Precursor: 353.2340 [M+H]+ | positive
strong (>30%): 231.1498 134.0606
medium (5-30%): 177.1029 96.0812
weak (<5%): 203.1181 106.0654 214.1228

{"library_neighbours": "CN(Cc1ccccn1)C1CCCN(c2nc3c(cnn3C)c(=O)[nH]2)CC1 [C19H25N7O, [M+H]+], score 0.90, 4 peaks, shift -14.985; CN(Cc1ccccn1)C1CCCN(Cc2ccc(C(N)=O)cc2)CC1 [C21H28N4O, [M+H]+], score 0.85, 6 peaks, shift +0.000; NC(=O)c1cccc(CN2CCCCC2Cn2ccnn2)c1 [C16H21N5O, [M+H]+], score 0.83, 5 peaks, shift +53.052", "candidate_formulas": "C21H28N4O (+1.2 ppm), C16H28F4N4 (+4.9 ppm), C14H25FN10 (+5.5 ppm), C17H34ClFN2O2 (-7.3 ppm); 27 CHNOPSFCl formulas within 10 ppm", "formula": "C21H28N4O", "fragments": "231.1498 C14H19N2O+; 177.1029 C10H13N2O+; 134.0606 C8H8NO+", "smiles": "CN(Cc1ccccn1)C1CCCN(Cc2cccc(C(N)=O)c2)CC1", "instrument": "Bruker timsTOF Pro 2", "collision_energy": "40 eV", "ccs": "178.5"}
